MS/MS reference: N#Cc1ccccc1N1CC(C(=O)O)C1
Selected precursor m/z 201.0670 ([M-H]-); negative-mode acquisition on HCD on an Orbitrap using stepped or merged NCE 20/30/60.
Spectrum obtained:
201.0662 58
171.0558 75
157.0765 70
155.0612 2
141.0453 4
130.0658 8
117.0453 17
116.0376 9
115.0296 4
102.0345 25
71.0133 40
41.0029 100
